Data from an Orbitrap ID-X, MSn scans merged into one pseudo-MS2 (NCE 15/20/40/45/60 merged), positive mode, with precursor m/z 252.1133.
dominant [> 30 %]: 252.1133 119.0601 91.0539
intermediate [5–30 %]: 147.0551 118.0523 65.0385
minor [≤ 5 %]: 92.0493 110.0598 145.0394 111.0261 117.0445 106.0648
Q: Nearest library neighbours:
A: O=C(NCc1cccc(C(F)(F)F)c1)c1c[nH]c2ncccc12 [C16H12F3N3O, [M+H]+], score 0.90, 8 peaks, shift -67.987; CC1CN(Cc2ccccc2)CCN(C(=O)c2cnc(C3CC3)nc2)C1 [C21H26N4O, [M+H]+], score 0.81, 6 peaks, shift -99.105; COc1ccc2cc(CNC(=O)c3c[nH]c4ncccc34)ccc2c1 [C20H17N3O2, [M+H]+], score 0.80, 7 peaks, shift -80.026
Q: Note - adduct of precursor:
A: [M+H]+
Q: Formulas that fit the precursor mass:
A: C15H13N3O (+0.6 ppm), C7H17N5O3S (+3.2 ppm), C12H14FN3O2 (-3.9 ppm); 5 CHNOPSFCl formulas within 5 ppm
Q: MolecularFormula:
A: C15H13N3O
Q: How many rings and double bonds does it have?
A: 11
Q: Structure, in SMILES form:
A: c1(CNC(=O)c2c[nH]c3ncccc23)ccccc1
